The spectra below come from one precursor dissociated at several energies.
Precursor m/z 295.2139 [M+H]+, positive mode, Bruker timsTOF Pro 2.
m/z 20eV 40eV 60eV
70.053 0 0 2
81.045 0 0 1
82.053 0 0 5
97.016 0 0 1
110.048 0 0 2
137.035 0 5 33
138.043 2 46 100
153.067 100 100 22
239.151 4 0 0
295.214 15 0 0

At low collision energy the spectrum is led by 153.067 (C7H9N2O2+); at high energy, 138.043 (C6H6N2O2+) takes over.
{"fragments": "153.067 C7H9N2O2+, 138.043 C6H6N2O2+, 137.035 C6H5N2O2+", "formula": "C15H26N4O2", "smiles": "COc1c(C(=O)N2CCN(C(C)(C)C)CC2)c(C)nn1C", "name": "1-tert-butyl-4-(5-methoxy-1,3-dimethyl-1H-pyrazole-4-carbonyl)piperazine"}
